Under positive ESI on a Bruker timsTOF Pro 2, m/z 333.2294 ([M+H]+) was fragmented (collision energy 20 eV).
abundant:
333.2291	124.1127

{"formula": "C18H28N4O2", "fragments": "124.1127 C8H14N+", "rdbe": "7", "smiles": "C1CN(C(=O)C(C2CC2)N2CCCC2)CC(C)(c2cnn(C)c2)O1"}
